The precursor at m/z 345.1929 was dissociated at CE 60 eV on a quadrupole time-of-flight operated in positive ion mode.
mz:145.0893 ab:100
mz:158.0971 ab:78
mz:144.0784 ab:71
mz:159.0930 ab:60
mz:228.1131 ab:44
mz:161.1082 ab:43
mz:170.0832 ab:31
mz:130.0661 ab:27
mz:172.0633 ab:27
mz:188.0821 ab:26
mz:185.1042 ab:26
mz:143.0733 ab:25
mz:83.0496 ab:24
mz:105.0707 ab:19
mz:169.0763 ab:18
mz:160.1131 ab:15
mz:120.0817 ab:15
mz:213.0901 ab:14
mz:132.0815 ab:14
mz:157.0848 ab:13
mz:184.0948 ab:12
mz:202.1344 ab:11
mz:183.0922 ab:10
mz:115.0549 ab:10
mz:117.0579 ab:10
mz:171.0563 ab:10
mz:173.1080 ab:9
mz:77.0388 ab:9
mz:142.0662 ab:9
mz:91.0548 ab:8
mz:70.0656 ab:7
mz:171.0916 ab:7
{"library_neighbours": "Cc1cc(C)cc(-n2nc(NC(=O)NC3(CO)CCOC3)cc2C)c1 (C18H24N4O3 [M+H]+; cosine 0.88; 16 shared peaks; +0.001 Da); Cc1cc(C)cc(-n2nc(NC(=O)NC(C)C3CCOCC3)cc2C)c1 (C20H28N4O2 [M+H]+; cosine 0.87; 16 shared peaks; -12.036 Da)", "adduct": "[M+H]+", "neutral_mass": "344.1848", "candidate_formulas": "C15H25FN4O4 (-1.0 ppm), C18H24N4O3 (+2.3 ppm), C16H29N2O4P (-2.5 ppm), C12H25N8O2P (+5.3 ppm); 41 CHNOPSFCl formulas within 10 ppm", "formula": "C18H24N4O3", "fragments": "228.1131 C13H14N3O+; 202.1344 C12H16N3+; 185.1042 C7H13N4O2+; 183.0922 C12H11N2+; 173.1080 C11H13N2+; 169.0763 C11H9N2+; 105.0707 C8H9+; 83.0496 C5H7O+", "smiles": "Cc1cc(C)cc(-n2nc(NC(=O)NCC3(O)CCOC3)cc2C)c1", "name": "3-[1-(3,5-dimethylphenyl)-5-methyl-1H-pyrazol-3-yl]-1-[(3-hydroxyoxolan-3-yl)methyl]urea"}
